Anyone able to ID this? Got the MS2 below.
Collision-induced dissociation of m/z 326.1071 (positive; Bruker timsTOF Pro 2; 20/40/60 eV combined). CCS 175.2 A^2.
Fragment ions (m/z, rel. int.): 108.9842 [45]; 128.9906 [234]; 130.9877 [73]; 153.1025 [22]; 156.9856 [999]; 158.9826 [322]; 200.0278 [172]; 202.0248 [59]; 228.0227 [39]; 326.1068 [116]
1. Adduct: [M+H]+
2. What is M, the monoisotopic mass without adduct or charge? 325.0993
3. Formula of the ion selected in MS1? C15H18ClFN3O2+
4. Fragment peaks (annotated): 200.0278 C9H8ClFNO+, 156.9856 C7H3ClFO+, 128.9906 C6H3ClF+, 108.9842 C6H2Cl+
5. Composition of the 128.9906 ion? C6H3ClF+
6. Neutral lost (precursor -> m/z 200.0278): C6H10N2O
7. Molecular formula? C15H17ClFN3O2
8. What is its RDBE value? 8
9. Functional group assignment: amide; benzene ring; aryl fluoride; aryl chloride
10. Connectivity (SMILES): CC(NC(=O)c1ccc(Cl)cc1F)c1nc(C(C)(C)C)no1
11. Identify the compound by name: N-[1-(3-tert-butyl-1,2,4-oxadiazol-5-yl)ethyl]-4-chloro-2-fluorobenzamide
